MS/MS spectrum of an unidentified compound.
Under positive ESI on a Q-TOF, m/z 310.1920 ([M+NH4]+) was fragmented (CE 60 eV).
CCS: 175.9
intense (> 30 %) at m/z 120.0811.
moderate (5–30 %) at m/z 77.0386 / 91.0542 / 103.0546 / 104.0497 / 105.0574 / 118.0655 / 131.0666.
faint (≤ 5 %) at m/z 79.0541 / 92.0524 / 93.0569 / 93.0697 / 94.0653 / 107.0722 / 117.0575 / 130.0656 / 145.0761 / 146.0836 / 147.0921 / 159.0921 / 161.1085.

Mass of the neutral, [M+NH4]+ basis: 310.1920 - 18.0338 = 292.1582 Da
Mass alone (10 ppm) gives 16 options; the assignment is C16H21FN2O2, error -1.8 ppm, RDBE 7.
My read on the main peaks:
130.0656 C9H8N+, loss of C7H17FN2O2
120.0811 C8H10N+, loss of C8H15FN2O2
118.0655 C8H8N+, loss of C8H17FN2O2
105.0574 C7H7N+, loss of C9H18FN2O2
104.0497 C7H6N+, loss of C9H19FN2O2
103.0546 C8H7+, loss of C8H18FN3O2
91.0542 C7H7+, loss of C9H18FN3O2; benzyl/tropylium
79.0541 C6H7+, loss of C10H18FN3O2
77.0386 C6H5+, loss of C10H20FN3O2; phenyl
The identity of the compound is O=C(C1CCCNC1)N1CCOC(c2ccccc2F)C1, formula C16H21FN2O2.
